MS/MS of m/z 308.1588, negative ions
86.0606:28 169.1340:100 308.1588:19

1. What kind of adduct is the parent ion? [M-H]-
2. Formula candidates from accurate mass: C11H19N9O2 (-0.3 ppm), C13H22F3N3O2 (-1.1 ppm), C11H27N5OS2 (+1.2 ppm), C16H21F2N3O (+2.6 ppm), C14H26F2NO2P (-2.7 ppm); 9 CHNOPSFCl formulas within 5 ppm
3. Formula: C13H22F3N3O2
4. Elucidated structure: CC(C)C(=O)N1CCCN(C(=O)NC(C)C(F)(F)F)CC1
5. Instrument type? Orbitrap ID-X
6. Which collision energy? 20% (normalized)
